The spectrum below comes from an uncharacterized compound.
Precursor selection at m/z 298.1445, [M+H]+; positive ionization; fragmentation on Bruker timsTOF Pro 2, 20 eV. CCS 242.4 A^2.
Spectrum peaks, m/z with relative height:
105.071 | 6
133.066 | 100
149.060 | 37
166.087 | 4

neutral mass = 297.1365
precursor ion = C18H20NO3+
fragments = 166.087 C9H12NO2+, 149.060 C9H9O2+, 133.066 C9H9O+, 105.071 C8H9+
formula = C18H19NO3
rdbe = 10
groups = secondary amine, benzene ring
smiles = c1ccc2c(c1)OCCC2NCc1cccc2c1OCCO2
